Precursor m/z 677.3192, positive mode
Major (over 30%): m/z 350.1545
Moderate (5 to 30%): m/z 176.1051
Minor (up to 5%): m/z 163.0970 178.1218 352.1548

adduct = [2M+Na]+
formula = C17H23F2NO3
precursor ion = C34H46F4N2NaO6+
fragments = 178.1218 C11H16NO+; 176.1051 C9H15NNaO+
groups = amide, alcohol, benzene ring, aryl fluoride
smiles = CC(O)CC1CCCCCN1C(=O)COc1ccc(F)cc1F
instrument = Bruker timsTOF Pro 2
collision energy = 60 eV
ccs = 251.5
